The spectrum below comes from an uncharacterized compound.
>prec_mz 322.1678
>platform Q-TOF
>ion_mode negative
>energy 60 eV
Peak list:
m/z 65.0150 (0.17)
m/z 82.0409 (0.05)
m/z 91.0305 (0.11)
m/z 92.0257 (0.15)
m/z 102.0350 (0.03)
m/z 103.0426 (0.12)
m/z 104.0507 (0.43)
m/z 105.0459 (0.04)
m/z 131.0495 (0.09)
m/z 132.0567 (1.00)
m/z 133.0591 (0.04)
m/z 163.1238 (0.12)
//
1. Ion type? [M-H]-
2. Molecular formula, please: C18H21N5O
3. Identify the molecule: 5-methyl-N-[5-(3-methylbutyl)pyridin-2-yl]pyrazolo[1,5-a]pyrimidine-6-carboxamide
4. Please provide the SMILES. Cc1nc2ccnn2cc1C(=O)Nc1ccc(CCC(C)C)cn1
